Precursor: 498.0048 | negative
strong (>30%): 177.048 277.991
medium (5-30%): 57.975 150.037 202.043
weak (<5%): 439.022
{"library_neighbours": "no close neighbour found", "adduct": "[M-H]-", "formula": "C21H18BrN5OS2", "smiles": "N#Cc1c(NC(=S)NC(=O)c2ccc(Cn3cc(Br)cn3)cc2)sc2c1CCCC2", "instrument": "Orbitrap ID-X", "collision_energy": "NCE 20%"}
